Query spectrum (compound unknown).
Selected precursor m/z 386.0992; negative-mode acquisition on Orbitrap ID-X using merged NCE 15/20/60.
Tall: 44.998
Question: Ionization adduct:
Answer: [M+HCOO]-
Question: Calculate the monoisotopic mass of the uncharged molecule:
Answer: 341.1010
Question: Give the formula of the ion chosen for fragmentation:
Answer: C16H18F2N3O4S-
Question: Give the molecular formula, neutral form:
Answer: C15H17F2N3O2S
Question: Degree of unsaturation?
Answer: 8
Question: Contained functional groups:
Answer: urea, benzene ring, thiazole
Question: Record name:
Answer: 1-[2-(difluoromethyl)-1,3-benzothiazol-7-yl]-3-methyl-3-[(3-methyloxetan-3-yl)methyl]urea
Question: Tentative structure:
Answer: CN(CC1(C)COC1)C(=O)Nc1cccc2nc(C(F)F)sc12
